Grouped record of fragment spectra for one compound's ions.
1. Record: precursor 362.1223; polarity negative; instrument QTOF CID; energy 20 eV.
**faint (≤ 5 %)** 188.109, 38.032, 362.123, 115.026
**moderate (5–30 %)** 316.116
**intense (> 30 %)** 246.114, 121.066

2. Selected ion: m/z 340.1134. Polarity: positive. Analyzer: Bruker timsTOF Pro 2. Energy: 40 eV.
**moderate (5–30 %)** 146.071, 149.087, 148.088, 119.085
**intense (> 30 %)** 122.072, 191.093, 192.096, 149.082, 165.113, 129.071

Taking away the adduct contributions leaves 317.1241 from 362.1223 as [M+HCOO]-, 317.1242 from 340.1134 as [M+Na]+.
Question: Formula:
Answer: C15H18F3NO3
Question: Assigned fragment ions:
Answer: from the [M+HCOO]- precursor, 316.116 C15H17F3NO3-; 246.114 C14H16NO3-; 121.066 C8H9O-
Question: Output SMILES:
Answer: Cc1cccc(C)c1OCC(=O)N1CCC(O)(C(F)(F)F)C1
